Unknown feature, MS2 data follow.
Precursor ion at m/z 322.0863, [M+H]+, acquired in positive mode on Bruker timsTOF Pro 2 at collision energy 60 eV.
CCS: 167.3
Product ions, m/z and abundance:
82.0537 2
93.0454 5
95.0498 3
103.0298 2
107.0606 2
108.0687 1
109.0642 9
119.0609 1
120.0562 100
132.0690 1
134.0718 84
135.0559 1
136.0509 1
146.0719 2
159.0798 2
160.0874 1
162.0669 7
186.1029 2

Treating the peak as [M+H]+ leaves a neutral of 322.0863 - 1.0073 = 321.0790 Da.
72 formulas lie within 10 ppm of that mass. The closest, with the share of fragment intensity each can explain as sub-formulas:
C13H13FN5O2P -0.2 ppm, 100%
C15H11N7S -2.0 ppm, 100%
C14H15N3O4S +2.2 ppm, 100%
C9H10F3N7O3 -2.2 ppm, 100%
Coverage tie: C14H15N3O4S and C15H11N7S. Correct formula C14H15N3O4S, mass error +2.2 ppm, RDBE 9.
Can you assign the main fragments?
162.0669 C8H8N3O+, loss of C6H8O3S
134.0718 C7H8N3+, loss of C7H8O4S
120.0562 C6H6N3+, loss of C8H10O4S
93.0454 C5H5N2+, loss of C9H11NO4S
Suggested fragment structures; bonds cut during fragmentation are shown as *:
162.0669 *N1CCC(=O)Nc2cccnc21
93.0454 *Nc1cccnc1*
Record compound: 5-[(2,5-dimethylfuran-3-yl)sulfonyl]-1H,2H,3H,4H,5H-pyrido[2,3-b][1,4]diazepin-2-one [C14H15N3O4S] Cc1cc(S(=O)(=O)N2CCC(=O)Nc3cccnc32)c(C)o1
